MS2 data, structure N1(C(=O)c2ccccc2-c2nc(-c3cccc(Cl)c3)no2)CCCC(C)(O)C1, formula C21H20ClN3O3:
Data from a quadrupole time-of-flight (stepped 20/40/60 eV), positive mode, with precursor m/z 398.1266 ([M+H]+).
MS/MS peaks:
102.0347 4 C7H4N+
104.0264 3
111.0004 8 C6H4Cl+
130.0306 15 C8H4NO+
283.0282 100 C15H8ClN2O2+
380.1167 9 C21H19ClN3O2+
398.1276 4 C21H21ClN3O3+
